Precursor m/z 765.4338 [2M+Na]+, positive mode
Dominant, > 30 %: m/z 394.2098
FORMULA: C21H29N3O3
FRAGMENTS: 394.2098 C21H29N3NaO3+
INSTRUMENT: Bruker timsTOF Pro 2
COLLISION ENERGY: 60 eV
CCS: 284.3
